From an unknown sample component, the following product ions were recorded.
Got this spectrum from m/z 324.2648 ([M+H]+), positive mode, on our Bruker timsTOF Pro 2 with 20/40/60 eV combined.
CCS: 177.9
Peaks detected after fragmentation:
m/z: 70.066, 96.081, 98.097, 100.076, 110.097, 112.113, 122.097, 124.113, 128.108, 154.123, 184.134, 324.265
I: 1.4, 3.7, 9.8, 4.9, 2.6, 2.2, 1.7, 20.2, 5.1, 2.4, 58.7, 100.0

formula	C18H33N3O2
groups	alcohol; secondary amine; tertiary amine; piperidine; morpholine; pyrrolidine
smiles	CN1C2(CCC2)COCC1(CO)CNC1CCN2CCCC2C1
